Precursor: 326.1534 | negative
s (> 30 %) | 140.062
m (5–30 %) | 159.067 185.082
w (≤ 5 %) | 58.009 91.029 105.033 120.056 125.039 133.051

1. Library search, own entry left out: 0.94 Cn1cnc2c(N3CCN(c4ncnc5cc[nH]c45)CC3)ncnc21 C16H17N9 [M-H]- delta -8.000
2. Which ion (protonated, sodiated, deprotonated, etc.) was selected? [M-H]-
3. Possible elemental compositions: C16H18FN7 (-0.3 ppm), C13H19F2N7O (-3.8 ppm), C13H24F3N3OS (+4.5 ppm); 18 CHNOPSFCl formulas within 5 ppm
4. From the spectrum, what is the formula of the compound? C16H18FN7
5. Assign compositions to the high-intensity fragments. 185.082 C10H9N4-; 91.029 C5H3N2-
6. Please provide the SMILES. CCc1ncnc(N2CCN(c3ncnc4cc[nH]c34)CC2)c1F
7. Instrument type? Orbitrap ID-X
8. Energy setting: 60% (normalized)
